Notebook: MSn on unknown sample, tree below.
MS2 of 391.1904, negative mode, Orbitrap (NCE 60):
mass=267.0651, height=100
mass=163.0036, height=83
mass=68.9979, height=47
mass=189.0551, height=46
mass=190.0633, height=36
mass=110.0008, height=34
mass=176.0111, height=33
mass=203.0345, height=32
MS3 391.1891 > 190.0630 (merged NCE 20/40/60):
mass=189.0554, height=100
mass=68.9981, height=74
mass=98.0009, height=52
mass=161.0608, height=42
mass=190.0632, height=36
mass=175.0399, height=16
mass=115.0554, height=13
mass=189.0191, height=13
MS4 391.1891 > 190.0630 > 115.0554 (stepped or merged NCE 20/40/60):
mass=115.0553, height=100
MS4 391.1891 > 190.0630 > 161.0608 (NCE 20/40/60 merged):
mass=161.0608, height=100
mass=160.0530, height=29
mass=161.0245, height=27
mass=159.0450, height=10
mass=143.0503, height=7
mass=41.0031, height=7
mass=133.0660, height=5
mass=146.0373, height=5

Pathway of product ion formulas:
C25H27O4- -(C14H17O)-> C11H10O3- -(C2H3O3)-> C9H7-
C25H27O4- -(C14H17O)-> C11H10O3- -(CHO)-> C10H9O2-
Selected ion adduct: [M-H]-. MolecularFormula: C25H28O4. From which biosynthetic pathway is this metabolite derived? Shikimates and Phenylpropanoids; Flavonoids; Flavanones. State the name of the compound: 8-[(2E)-3,7-dimethylocta-2,6-dienyl]-5,7-dihydroxy-2-phenyl-2,3-dihydrochromen-4-one. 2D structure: c1(CC=C(C)CCC=C(C)C)c(O)cc(O)c2c1OC(c1ccccc1)CC2=O. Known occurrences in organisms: Helichrysum hyphocephalum, Boesenbergia rotunda.
